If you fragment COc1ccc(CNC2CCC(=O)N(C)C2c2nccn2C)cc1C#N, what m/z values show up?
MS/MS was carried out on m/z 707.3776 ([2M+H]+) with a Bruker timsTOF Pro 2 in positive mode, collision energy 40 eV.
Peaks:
83.0596|0.10,146.0602|0.10,323.1499|1.00,354.1927|0.69
CCS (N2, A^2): 256.0
